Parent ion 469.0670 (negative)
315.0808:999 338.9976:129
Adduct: [M+Cl]-
Neutral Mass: 434.0982
Formula: C17H23FN2O6S2
Smiles: O=C(NCCN1CCOCC1)c1cc(S(=O)(=O)C2CCS(=O)(=O)C2)ccc1F
Instrument: Orbitrap ID-X
Collision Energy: NCE 30%
